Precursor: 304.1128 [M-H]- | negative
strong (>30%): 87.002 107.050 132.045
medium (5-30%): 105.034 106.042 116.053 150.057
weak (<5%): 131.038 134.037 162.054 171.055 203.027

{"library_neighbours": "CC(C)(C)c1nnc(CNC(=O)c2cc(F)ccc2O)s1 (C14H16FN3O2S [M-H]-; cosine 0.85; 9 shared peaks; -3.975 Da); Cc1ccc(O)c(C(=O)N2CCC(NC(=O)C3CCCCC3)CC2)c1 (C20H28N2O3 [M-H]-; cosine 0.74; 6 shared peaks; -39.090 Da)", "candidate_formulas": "C15H19N3O2S (+0.9 ppm), C8H22ClFN5O2P (+5.6 ppm), C12H18ClF2N5 (-5.9 ppm); 39 CHNOPSFCl formulas within 10 ppm", "formula": "C15H19N3O2S", "smiles": "Cc1cccc(C(=O)NCc2nnc(C(C)(C)C)s2)c1O", "instrument": "Bruker timsTOF Pro 2", "collision_energy": "60 eV", "ccs": "179.2"}
